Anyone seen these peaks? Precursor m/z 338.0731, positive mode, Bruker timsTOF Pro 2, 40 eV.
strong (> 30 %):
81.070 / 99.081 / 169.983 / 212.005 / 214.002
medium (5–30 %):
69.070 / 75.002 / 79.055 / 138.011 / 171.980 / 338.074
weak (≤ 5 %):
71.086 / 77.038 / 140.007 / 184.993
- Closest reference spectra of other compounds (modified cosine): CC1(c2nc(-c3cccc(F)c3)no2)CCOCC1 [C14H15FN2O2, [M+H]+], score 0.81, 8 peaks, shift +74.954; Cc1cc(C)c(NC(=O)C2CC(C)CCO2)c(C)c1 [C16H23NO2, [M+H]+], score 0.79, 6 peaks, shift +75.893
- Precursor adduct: [M+H]+
- Which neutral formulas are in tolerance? C15H16ClN3O2S (+1.9 ppm), C10H10F3N5O5 (+7.2 ppm), C7H15Cl2F2N7O2 (+7.7 ppm); 95 CHNOPSFCl formulas within 10 ppm
- Formula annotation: C15H16ClN3O2S
- Ion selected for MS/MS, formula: C15H17ClN3O2S+
- Proposed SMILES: CC1(C(=O)Nc2nc(-c3cccc(Cl)c3)ns2)CCOCC1
- State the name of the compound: N-[3-(3-chlorophenyl)-1,2,4-thiadiazol-5-yl]-4-methyloxane-4-carboxamide
